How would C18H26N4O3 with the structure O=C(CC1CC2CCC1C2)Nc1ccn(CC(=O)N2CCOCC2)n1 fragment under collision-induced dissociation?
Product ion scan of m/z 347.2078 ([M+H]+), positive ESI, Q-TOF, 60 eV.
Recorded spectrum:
m/z 69.046 intensidad 0.02 "C3H5N2+"; m/z 79.030 intensidad 0.03 "C4H3N2+"; m/z 86.061 intensidad 0.02 "C4H8NO+"; m/z 93.071 intensidad 0.03 "C7H9+";
m/z 95.086 intensidad 0.15 "C7H11+"; m/z 96.057 intensidad 1.00 "C4H6N3+"; m/z 100.077 intensidad 0.19 "C5H10NO+"; m/z 109.102 intensidad 0.06 "C8H13+";
m/z 120.056 intensidad 0.04 "C6H6N3+"; m/z 122.072 intensidad 0.02 "C6H8N3+"; m/z 211.120 intensidad 0.04 "C9H15N4O2+"; m/z 235.120 intensidad 0.03 "C11H15N4O2+"
